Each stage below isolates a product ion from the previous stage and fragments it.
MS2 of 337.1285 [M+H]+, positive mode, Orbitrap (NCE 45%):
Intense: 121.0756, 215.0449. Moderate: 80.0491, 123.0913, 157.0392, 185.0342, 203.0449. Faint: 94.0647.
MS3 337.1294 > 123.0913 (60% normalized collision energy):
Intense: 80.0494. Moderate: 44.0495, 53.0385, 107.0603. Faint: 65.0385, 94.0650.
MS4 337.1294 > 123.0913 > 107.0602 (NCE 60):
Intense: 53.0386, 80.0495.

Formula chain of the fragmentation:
C18H17N4O3+ -(C11H6N2O3)-> C7H11N2+ -(CH4)-> C6H7N2+
- Formula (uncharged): C18H16N4O3
- SMILES: CN(Cc1ccncc1)C(=O)c1cn[nH]c1-c1ccc2c(c1)OCO2
- Library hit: 5-(1,3-dioxaindan-5-yl)-N-methyl-N-[(pyridin-4-yl)methyl]-1H-pyrazole-4-carboxamide
